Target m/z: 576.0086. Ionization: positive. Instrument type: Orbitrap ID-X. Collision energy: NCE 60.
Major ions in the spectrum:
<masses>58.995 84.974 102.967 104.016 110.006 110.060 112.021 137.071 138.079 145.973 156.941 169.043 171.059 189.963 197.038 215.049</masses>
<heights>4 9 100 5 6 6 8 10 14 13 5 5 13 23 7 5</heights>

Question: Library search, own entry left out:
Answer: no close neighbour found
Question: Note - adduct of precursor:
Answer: [M+H]+
Question: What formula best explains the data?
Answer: C17H17N7O8S4
Question: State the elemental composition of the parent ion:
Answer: C17H18N7O8S4+
Question: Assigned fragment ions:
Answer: 189.963 C5H4NO3S2+, 156.941 C5HO2S2+, 145.973 C4H4NOS2+, 112.021 C5H6NS+, 110.006 C5H4NS+, 104.016 C3H6NOS+, 102.967 C3H3S2+, 84.974 C3HOS+
